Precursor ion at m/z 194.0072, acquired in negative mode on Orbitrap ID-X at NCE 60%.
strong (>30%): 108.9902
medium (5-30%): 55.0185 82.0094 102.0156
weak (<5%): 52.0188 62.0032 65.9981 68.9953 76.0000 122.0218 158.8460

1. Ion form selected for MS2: [M-H]-
2. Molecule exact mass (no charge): 195.0143
3. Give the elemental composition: C6H4F3NO3
4. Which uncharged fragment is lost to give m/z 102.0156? C2HFO3
5. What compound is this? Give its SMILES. Cc1nc(C(F)(F)F)c(C(=O)O)o1
